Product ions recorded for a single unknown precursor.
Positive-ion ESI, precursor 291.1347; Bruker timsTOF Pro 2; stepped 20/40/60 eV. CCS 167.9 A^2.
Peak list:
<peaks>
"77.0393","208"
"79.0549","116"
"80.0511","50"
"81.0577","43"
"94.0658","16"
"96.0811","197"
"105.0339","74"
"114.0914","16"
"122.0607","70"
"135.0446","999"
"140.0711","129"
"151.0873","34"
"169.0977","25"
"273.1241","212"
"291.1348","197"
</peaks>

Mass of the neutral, [M+H]+ basis: 291.1347 - 1.0073 = 290.1274 Da
Note: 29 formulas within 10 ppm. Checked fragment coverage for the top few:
C8H18N8O2S +0.3 ppm, 98%
C15H18N2O4 +2.6 ppm, 98%
C9H19N6O3P +6.2 ppm, 98%
C8H15FN8O3 +8.0 ppm, 90%
Tie-break: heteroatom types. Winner C15H18N2O4 (+2.6 ppm, RDBE 8); runner-up C8H18N8O2S needs more element kinds.
Product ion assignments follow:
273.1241 C15H17N2O3+, loss of water (H2O)
140.0711 C7H10NO2+, loss of C8H9NO2
135.0446 C8H7O2+, loss of C7H12N2O2
105.0339 C7H5O+, loss of C8H14N2O3
96.0811 C6H10N+, loss of C9H9NO4
79.0549 C6H7+, loss of C9H12N2O4
77.0393 C6H5+, loss of C9H14N2O4; phenyl
Answer: C15H18N2O4, O=C(NCc1cccc2c1OCO2)N1CC(O)(C2CC2)C1
